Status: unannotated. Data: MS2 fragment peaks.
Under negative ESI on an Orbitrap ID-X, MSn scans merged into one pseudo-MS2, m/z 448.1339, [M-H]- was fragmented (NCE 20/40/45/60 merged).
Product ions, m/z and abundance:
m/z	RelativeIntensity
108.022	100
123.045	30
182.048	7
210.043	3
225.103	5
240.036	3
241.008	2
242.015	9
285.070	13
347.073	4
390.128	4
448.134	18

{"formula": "C24H23N3O4S", "smiles": "COc1ccccc1OCC(=O)Nc1ccc2c(c1)Sc1ncccc1C(=O)N2C(C)C"}
